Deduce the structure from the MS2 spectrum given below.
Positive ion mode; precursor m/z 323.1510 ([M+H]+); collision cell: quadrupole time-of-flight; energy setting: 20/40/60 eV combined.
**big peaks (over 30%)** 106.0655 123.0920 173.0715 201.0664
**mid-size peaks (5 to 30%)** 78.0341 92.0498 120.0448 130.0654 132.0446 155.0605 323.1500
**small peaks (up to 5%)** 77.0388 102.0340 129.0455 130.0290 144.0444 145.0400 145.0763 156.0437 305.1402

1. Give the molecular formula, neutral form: C18H18N4O2
2. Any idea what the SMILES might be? CC(NC(=O)CCc1nc2ccccc2c(=O)[nH]1)c1ccccn1
